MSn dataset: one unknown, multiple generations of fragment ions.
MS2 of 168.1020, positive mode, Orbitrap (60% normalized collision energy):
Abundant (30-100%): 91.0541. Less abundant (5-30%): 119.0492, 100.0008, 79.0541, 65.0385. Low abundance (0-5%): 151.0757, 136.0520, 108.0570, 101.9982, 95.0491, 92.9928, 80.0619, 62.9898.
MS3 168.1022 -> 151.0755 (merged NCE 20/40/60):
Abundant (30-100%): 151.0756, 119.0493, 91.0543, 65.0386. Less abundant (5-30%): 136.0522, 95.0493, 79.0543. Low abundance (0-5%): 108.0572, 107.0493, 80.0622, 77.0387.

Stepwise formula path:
C9H14NO2+ -(H3N)-> C9H11O2+
ADDUCT: [M+H]+
FORMULA: C9H13NO2
SMILES: COc1cc(CCN)ccc1O
NAME: 4-(2-Aminoethyl)-2-methoxyphenol
MAIN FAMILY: Cactaceae
